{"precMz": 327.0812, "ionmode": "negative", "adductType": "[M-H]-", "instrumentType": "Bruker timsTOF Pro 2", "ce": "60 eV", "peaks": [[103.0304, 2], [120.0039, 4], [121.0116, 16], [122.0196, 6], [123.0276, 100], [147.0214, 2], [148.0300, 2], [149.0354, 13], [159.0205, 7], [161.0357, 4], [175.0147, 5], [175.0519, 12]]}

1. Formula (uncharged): C17H16N2O3S
2. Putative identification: N-(2-methyl-3-oxo-3,4-dihydro-2H-1,4-benzoxazin-6-yl)-4H,5H,6H-cyclopenta[b]thiophene-2-carboxamide
3. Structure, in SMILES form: CC1Oc2ccc(NC(=O)c3cc4c(s3)CCC4)cc2NC1=O
